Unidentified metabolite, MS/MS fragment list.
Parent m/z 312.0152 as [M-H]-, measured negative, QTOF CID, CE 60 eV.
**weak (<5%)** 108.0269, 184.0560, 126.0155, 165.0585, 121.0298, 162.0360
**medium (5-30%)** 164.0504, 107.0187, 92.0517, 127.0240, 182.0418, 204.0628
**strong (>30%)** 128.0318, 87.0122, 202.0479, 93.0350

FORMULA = C13H9F2NO4S
NAME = 4-[(3,4-difluorophenyl)sulfamoyl]benzoic acid
SMILES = O=C(O)c1ccc(S(=O)(=O)Nc2ccc(F)c(F)c2)cc1
